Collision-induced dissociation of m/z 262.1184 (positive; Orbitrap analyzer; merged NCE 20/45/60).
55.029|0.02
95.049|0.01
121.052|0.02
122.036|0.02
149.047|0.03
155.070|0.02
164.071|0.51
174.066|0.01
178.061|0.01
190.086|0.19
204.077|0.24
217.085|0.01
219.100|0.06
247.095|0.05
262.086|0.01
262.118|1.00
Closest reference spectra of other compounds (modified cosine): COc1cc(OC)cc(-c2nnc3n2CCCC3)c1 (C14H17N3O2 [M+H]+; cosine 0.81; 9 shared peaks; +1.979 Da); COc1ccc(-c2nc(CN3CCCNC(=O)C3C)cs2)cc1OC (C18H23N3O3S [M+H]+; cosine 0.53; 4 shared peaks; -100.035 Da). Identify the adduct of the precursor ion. [M+H]+. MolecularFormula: C13H15N3O3. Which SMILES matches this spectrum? O(C)c1cc(OC)cc(-c2nnc3n2CCOC3)c1.
